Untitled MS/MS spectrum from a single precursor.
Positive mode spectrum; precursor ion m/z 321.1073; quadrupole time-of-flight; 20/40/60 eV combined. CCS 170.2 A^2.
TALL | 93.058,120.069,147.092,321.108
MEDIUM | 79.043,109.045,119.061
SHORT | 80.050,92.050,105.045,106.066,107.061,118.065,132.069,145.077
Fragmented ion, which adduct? [M+H]+
Exact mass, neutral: 320.0995
Looking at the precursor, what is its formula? C16H18FN2O2S+
Peak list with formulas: 109.045 C7H6F+; 93.058 C6H7N+
MolecularFormula: C16H17FN2O2S
Annotation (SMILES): O=S(=O)(Cc1ccc(F)cc1)N1CCCC1c1ccncc1
